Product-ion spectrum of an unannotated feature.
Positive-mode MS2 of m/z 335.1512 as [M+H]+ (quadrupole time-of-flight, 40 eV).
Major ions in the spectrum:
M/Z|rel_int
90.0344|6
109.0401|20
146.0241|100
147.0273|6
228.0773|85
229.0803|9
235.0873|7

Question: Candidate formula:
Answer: C19H18N4O2
Question: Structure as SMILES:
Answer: N(C(=O)c1cncn1C)c1ccccc1C(=O)Nc1cccc(C)c1
